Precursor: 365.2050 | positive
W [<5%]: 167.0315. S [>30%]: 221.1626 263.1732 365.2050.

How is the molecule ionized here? [M+Na]+
Molecular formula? C17H30N2O5
Key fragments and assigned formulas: 263.1732 C13H24N2NaO2+; 221.1626 C11H22N2NaO+; 167.0315 C6H8NaO4+
State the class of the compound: Epoxides / Oxirane carboxylic acids and derivatives
Suggested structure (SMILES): CCOC(=O)C1OC1C(=O)NC(CC(C)C)C(=O)NCCC(C)C
Which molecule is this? Aloxistatin
Instrument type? Orbitrap ID-X
Collision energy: NCE 20
